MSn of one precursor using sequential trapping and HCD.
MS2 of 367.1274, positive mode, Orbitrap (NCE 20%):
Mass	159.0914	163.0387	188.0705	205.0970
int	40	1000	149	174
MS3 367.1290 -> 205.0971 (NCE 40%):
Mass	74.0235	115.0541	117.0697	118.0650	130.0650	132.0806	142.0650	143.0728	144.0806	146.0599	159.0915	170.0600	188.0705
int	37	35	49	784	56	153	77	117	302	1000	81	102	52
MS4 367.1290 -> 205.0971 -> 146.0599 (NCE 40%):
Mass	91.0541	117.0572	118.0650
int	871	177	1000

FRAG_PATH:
C20H19N2O5+ -(C9H6O3)-> C11H13N2O2+ -(C2H5NO)-> C9H8NO+
Question: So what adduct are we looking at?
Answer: [M+H]+
Question: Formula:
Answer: C20H18N2O5
Question: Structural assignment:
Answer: C(=Cc1ccc(O)c(O)c1)C(=O)NC(Cc1c[nH]c2ccccc12)C(=O)O
Question: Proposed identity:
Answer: N-Caffeoyltryptophan
Question: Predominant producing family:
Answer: Rubiaceae
